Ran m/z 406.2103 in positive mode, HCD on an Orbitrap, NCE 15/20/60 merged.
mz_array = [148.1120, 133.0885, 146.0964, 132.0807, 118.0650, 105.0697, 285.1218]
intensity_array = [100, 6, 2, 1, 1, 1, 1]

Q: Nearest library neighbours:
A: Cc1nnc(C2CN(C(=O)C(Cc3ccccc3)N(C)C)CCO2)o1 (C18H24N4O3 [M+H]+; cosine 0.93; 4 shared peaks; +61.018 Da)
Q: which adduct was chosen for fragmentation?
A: [M+H]+
Q: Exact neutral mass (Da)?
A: 405.2028
Q: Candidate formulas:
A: C18H32ClN3O5 (-0.1 ppm), C22H26F3N3O (+0.6 ppm), C20H23N9O (+1.2 ppm), C20H31N5S2 (+2.3 ppm), C20H31F3NO2P (-3.5 ppm); 42 CHNOPSFCl formulas within 5 ppm
Q: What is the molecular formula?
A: C22H26F3N3O
Q: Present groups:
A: amide, secondary amine, aniline nitrogen, benzene ring, pyrrolidine, trifluoromethyl
Q: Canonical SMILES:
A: CC(NC(=O)C1CNCC1c1ccc(C(F)(F)F)cc1)c1ccc(N(C)C)cc1
